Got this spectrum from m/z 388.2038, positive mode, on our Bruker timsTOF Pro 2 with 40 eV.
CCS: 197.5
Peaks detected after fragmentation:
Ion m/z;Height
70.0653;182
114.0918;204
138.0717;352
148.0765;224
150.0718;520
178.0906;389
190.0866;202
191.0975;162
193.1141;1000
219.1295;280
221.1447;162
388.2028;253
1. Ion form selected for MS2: [M+H]+
2. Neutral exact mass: 387.1958
3. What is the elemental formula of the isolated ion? C21H27FN3O3+
4. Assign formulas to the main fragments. 193.1141 C11H14FN2+, 178.0906 C10H11FN2+, 150.0718 C9H9FN+
5. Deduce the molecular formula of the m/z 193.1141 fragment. C11H14FN2+
6. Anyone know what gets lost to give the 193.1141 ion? C10H13NO3
7. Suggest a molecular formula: C21H26FN3O3
8. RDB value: 10
9. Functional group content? amide; alcohol; tertiary amine; aniline nitrogen; benzene ring; piperazine; aryl fluoride
10. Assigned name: N-(4-{3-[4-(2-fluorophenyl)piperazin-1-yl]-2-hydroxypropoxy}phenyl)acetamide
11. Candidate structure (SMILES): CC(=O)Nc1ccc(OCC(O)CN2CCN(c3ccccc3F)CC2)cc1
